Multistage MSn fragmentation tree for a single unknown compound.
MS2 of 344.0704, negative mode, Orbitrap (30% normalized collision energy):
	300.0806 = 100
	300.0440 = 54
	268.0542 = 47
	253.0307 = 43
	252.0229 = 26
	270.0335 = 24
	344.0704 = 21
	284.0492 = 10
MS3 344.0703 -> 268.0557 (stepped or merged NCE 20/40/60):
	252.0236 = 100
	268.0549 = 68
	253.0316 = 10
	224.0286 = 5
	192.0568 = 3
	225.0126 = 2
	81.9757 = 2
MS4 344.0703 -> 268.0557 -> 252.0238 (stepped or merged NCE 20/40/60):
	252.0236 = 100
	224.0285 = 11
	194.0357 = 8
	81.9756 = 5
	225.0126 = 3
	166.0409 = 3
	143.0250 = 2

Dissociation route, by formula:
C16H14N3O4S- -(C2H4O3)-> C14H10N3OS- -(CH4)-> C13H6N3OS-
{"adduct": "[M-H]-", "formula": "C16H15N3O4S", "smiles": "COc1ccc(CNc2ncnc3c(C(=O)O)csc23)c(OC)c1"}
